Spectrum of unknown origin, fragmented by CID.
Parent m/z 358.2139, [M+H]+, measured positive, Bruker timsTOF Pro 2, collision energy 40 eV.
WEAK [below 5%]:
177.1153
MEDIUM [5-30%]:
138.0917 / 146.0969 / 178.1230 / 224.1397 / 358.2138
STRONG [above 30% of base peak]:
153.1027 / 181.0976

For [M+H]+ the neutral molecule weighs 358.2139 - 1.0073 = 357.2066.
39 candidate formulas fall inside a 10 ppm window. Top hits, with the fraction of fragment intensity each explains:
C17H28FN3O4 +0.7 ppm, 100%
C20H27N3O3 +3.9 ppm, 100%
C17H31N3O3S -5.6 ppm, 100%
C14H28N7O2P +6.8 ppm, 100%
Parsimony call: C20H27N3O3 (+3.9 ppm, RDBE 9) beats C17H28FN3O4, which covers the fragments equally but needs more heteroatom kinds.
With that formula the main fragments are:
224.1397 C11H18N3O2+, loss of C9H10O
181.0976 C9H13N2O2+, loss of C11H15NO
178.1230 C11H16NO+, loss of C9H12N2O2
153.1027 C8H13N2O+, loss of C12H15NO2
146.0969 C10H12N+, loss of C10H16N2O3
138.0917 C8H12NO+, loss of C12H16N2O2
Best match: Cc1ccccc1C1CN(CCN2C(=O)NC3(CCCC3)C2=O)CCO1 [C20H27N3O3]
